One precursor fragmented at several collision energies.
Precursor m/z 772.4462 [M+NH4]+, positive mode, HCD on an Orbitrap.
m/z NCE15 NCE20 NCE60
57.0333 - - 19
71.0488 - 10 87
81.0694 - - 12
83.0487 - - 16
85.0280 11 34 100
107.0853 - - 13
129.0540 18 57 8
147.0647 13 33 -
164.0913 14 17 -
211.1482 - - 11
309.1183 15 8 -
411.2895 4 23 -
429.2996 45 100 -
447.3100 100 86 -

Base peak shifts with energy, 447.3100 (C27H43O5+) first, then 85.0280 (C4H5O2+) at the top of the ramp.
{"fragments": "447.3100 C27H43O5+; 429.2996 C27H41O4+; 411.2895 C27H39O3+; 309.1183 C12H21O9+; 211.1482 C16H19+; 147.0647 C6H11O4+; 129.0540 C6H9O3+; 107.0853 C8H11+", "formula": "C39H62O14", "name": "25(R)-3", "smiles": "CC1CCC2(OC1)OC1CC3C4CC(=O)C5CC(OC6OC(CO)C(O)C(O)C6OC6OC(C)C(O)C(O)C6O)CCC5(C)C4CCC3(C)C1(O)C2C"}
